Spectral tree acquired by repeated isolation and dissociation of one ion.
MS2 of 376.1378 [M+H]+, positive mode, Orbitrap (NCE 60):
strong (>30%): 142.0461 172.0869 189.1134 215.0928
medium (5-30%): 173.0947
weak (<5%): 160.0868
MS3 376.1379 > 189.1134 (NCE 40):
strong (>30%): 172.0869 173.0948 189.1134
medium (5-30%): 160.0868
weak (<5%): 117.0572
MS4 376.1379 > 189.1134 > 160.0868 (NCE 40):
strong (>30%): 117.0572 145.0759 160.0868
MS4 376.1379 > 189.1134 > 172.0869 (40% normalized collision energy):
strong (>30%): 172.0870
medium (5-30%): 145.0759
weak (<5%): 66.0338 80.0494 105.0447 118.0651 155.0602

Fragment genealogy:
C18H17F3N5O+ -(C8H4F3NO)-> C10H13N4+ -(CH3N)-> C9H10N3+
C18H17F3N5O+ -(C8H4F3NO)-> C10H13N4+ -(H3N)-> C10H10N3+
Molecular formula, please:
C18H16F3N5O
Annotation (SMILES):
Cn1nc(-c2cccnc2)cc1CNC(=O)Nc1ccc(C(F)(F)F)cc1
